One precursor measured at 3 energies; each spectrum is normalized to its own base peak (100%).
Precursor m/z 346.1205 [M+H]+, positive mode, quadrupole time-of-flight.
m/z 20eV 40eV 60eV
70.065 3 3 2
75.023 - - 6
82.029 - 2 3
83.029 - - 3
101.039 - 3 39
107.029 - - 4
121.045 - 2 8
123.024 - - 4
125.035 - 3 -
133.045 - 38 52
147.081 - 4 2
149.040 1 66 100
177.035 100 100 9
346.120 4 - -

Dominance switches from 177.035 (C10H6FO2+) to 149.040 (C9H6FO+) across the collision energy range.
fragments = 177.035 C10H6FO2+, 149.040 C9H6FO+, 133.045 C9H6F+, 101.039 C8H5+
formula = C17H16FN3O4
smiles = Cc1noc(C2CC(O)CN2C(=O)C2=Cc3cc(F)ccc3OC2)n1
